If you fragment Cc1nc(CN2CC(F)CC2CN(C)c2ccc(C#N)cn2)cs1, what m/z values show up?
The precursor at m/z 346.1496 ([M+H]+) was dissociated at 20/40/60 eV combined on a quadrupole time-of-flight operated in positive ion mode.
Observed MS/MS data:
70.9959(22.0)
80.0504(2.5) "C5H6N+"
100.0223(2.7) "C4H6NS+"
112.0222(99.3) "C5H6NS+"
146.0719(7.9) "C8H8N3+"
182.0722(2.2) "C11H8N3+"
183.0790(2.0) "C11H9N3+"
193.0801(8.5) "C10H13N2S+"
198.1031(25.9) "C12H12N3+"
213.0864(58.0) "C10H14FN2S+"
326.1441(13.3) "C17H20N5S+"
346.1509(100.0) "C17H21FN5S+"
